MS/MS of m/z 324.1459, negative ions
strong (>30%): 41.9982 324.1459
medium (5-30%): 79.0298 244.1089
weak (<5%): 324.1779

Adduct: [M-H]-
Neutral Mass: 325.1539
Formula: C17H19N5O2
Groups: amide, aniline nitrogen, benzene ring, piperidine
Smiles: C1CCCN(c2ccc(C(N)=O)cc2NC(=O)c2ccnnc2)C1
Instrument: Orbitrap ID-X
Collision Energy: stepped or merged NCE 20/45/60
